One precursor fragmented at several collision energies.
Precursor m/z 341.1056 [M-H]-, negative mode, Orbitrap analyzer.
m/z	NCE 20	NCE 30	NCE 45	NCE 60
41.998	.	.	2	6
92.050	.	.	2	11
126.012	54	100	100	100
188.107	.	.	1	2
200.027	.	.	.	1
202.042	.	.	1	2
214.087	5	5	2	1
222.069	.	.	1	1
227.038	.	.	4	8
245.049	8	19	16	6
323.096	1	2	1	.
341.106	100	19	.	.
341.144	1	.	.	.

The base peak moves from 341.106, C19H18ClN2O2-, at the lowest energy to 126.012, C6H5ClN-, at the highest.
{"fragments": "245.049 C13H10ClN2O-; 126.012 C6H5ClN-; 92.050 C6H6N-", "formula": "C19H19ClN2O2", "smiles": "O=C(Nc1ccc(Cl)cc1)c1ccccc1NC(=O)C1CCCC1"}
